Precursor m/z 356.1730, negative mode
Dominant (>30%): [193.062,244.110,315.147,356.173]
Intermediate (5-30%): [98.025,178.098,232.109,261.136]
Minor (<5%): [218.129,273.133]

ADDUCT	[M-H]-
CANDIDATE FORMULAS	C18H23N5O3 (+0.5 ppm), C15H29F2NO4S (+4.9 ppm), C14H31NO7S (-5.2 ppm), C16H30F3NS2 (+8.7 ppm), C15H27N5O3S (-8.9 ppm); 45 CHNOPSFCl formulas within 10 ppm
FORMULA	C18H23N5O3
PRECURSOR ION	C18H22N5O3-
FRAGMENTS	315.147 C16H19N4O3-, 244.110 C13H14N3O2-, 232.109 C12H14N3O2-, 193.062 C9H9N2O3-, 98.025 C4H4NO2-
GROUPS	amide; lactam; pyrazole
SMILES	Cc1cc(CNC(=O)C2CC(=O)N(C3CC3)C2c2cnn(C)c2C)on1
INSTRUMENT	Bruker timsTOF Pro 2
COLLISION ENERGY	20 eV
CCS	190.3
